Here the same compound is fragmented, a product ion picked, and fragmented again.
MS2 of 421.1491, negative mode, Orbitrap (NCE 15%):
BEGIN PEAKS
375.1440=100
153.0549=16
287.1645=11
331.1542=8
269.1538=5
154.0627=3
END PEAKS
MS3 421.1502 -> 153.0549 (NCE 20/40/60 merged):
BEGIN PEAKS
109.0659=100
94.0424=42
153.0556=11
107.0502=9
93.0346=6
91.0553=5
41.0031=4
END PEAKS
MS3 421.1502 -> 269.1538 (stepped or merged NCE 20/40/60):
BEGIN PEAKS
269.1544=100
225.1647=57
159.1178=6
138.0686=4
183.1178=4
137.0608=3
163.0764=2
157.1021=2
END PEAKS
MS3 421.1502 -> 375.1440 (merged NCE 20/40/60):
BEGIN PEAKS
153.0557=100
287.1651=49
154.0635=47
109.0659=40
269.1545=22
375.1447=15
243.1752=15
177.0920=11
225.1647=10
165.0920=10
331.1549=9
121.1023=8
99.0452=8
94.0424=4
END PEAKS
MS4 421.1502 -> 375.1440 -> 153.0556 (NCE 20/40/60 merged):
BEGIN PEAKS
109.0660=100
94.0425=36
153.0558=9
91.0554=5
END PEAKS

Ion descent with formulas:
C21H25O9- -(C13H16O6)-> C8H9O3-
C21H25O9- -(C3H4O7)-> C18H21O2-
C21H25O9- -(CH2O2)-> C20H23O7- -(C12H14O4)-> C8H9O3-
Question: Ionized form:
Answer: [M+HCOO]-
Question: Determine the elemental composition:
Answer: C20H24O7
Question: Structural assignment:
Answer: CC(=CC=CC1(C)OC(=O)C23CC=C(C(=O)O)CCC2(O)C1CC3)C(=O)O
Question: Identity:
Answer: Demethoxydeacetoxypseudolaric acid b
